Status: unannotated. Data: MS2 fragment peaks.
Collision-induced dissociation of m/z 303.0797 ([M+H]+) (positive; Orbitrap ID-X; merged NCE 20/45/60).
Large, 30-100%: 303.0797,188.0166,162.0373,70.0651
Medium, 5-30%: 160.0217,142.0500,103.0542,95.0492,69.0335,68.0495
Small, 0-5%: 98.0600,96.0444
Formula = C15H14N2O3S
Smiles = O=C(O)C1CCN(C(=O)c2cc(-c3ccccc3)ns2)C1
